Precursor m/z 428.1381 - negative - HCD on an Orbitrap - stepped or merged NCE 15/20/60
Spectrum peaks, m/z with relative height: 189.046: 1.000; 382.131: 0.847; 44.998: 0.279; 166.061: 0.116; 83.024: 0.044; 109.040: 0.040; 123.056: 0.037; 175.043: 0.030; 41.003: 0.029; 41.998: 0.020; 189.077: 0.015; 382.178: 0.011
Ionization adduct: [M+HCOO]-. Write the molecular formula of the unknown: C19H18FN5O3. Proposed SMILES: Cc1cc(=O)n(CC(=O)NCCn2nc(-c3ccc(F)cc3)ccc2=O)cn1.
